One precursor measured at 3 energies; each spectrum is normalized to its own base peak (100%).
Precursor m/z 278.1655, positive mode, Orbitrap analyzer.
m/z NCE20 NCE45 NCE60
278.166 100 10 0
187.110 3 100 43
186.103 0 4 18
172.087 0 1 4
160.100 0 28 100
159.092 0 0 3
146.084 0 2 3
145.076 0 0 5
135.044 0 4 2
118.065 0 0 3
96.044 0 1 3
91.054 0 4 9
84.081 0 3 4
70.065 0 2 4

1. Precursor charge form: [M+H]+
2. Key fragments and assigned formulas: 187.110 C11H13N3+, 186.103 C11H12N3+
3. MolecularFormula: C18H19N3
4. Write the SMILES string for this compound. Cc1nc(-c2cccc(NCc3ccccc3)c2)[nH]c1C
